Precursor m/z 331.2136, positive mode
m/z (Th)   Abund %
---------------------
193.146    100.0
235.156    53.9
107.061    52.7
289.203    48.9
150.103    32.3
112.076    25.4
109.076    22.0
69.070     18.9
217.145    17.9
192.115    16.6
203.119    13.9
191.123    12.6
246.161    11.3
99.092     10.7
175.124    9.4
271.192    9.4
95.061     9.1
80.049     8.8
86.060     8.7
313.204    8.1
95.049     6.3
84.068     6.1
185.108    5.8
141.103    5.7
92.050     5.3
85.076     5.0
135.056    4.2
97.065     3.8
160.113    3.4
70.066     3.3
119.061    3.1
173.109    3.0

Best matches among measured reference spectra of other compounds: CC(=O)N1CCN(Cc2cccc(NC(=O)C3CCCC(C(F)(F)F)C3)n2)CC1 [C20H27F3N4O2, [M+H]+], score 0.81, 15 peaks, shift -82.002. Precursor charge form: [M+H]+. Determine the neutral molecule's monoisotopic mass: 330.2056. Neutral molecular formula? C18H26N4O2. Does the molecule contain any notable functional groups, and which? amide, tertiary amine, pyridine, piperazine. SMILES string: C1CN(Cc2cccc(NC(=O)C3CCCC3)n2)CCN1C(C)=O. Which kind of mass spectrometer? Bruker timsTOF Pro 2. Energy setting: 40 eV. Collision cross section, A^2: 183.8.
